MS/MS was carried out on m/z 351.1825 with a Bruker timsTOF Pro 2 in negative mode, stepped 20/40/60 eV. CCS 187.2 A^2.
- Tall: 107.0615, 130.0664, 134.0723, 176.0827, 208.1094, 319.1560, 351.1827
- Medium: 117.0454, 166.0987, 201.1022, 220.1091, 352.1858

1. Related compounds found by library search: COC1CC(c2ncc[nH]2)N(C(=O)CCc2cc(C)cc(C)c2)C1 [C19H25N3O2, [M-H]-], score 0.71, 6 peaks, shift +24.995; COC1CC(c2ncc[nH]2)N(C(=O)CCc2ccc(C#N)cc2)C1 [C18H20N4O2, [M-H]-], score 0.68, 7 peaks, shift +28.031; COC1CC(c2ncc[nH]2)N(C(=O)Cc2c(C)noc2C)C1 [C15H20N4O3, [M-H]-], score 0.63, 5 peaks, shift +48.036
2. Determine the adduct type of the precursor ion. [M-H]-
3. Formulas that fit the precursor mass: C20H24N4O2 (-0.4 ppm), C17H33FO2S2 (-2.3 ppm), C18H29N2O3P (-5.1 ppm); 37 CHNOPSFCl formulas within 10 ppm
4. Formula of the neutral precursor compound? C20H24N4O2
5. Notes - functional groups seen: amide, methoxy, benzene ring, indole, pyrrolidine, imidazole
6. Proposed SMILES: c1[nH]c2c(C)cccc2c1CCC(=O)N1CC(OC)CC1c1ncc[nH]1
